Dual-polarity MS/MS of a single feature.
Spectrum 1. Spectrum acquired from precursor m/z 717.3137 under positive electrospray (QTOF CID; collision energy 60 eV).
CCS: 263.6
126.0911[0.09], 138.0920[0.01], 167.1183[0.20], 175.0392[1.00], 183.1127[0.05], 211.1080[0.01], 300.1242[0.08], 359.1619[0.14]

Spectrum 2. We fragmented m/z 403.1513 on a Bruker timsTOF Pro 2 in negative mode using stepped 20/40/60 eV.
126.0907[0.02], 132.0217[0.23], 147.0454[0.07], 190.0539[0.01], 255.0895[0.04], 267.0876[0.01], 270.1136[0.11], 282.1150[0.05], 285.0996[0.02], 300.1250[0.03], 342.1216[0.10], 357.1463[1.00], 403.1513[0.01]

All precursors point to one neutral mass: 358.1532 from 717.3137 as [2M+H]+; 358.1531 from 403.1513 as [M+HCOO]-.
Formula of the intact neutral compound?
C19H22N2O5
Interpreted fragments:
from the [2M+H]+ precursor, 359.1619 C19H23N2O5+; 300.1242 C17H18NO4+; 175.0392 C10H7O3+; 167.1183 C9H15N2O+; 126.0911 C7H12NO+
What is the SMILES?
C1COCC2CN(C(=O)c3coc4ccc(OC)cc34)CC12C(=O)NC
